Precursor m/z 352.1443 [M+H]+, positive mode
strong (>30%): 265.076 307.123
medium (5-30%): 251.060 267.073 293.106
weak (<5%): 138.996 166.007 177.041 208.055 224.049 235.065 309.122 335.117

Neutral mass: 351.1365
Deduce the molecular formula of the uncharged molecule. C15H21N5O3S
Annotated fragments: 307.123 C14H19N4O2S+; 293.106 C13H17N4O2S+; 265.076 C11H13N4O2S+
Total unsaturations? 8
SMILES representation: n1(C)c(=O)c2c(SCC(N)=O)nc(C(C)C)nc2n(CCC)c1=O
Which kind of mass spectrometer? Bruker timsTOF Pro 2
CE: 40 eV
Collision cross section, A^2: 180.6
